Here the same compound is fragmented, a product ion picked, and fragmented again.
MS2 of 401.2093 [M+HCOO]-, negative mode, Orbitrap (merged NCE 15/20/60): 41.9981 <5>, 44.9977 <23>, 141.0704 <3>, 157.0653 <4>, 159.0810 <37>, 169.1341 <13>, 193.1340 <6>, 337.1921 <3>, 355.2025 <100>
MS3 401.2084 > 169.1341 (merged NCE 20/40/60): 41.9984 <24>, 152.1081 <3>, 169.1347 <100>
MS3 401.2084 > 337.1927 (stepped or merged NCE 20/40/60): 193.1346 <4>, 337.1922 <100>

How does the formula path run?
C22H29N2O5- -(C13H12O4)-> C9H17N2O-
C22H29N2O5- -(CH4O3)-> C21H25N2O2-
Formula	C21H28N2O3
Smiles	CC1(C)CCC(NC(=O)C2CC23CCOc2ccccc23)(C(N)=O)CC1
